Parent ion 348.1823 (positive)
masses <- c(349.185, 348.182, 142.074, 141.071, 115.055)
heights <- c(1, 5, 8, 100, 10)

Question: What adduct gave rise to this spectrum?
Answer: [M+H]+
Question: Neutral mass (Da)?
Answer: 347.1746
Question: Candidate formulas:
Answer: C20H21N5O (+1.2 ppm), C17H22FN5O2 (-2.1 ppm), C12H25F4N5S (-4.8 ppm), C11H24F3N5O4 (-8.7 ppm); 40 CHNOPSFCl formulas within 10 ppm
Question: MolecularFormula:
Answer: C20H21N5O
Question: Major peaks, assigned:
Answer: 141.071 C11H9+
Question: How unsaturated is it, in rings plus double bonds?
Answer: 13
Question: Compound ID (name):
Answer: 6-{4-[(naphthalen-1-yl)methyl]piperazin-1-yl}pyrazine-2-carboxamide
Question: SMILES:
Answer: NC(=O)c1cncc(N2CCN(Cc3cccc4ccccc34)CC2)n1
Question: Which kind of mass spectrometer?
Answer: Bruker timsTOF Pro 2
Question: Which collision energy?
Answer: stepped 20/40/60 eV
Question: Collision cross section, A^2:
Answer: 184.8
